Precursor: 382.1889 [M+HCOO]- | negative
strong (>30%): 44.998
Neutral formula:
C19H23N5O
Parent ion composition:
C20H24N5O3-
Substructures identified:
alcohol, benzene ring
Report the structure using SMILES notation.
CN(CC1CCCCC1O)c1ccc2nnc(-c3ccccc3)n2n1
MS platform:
Orbitrap ID-X
Collision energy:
60% (normalized)
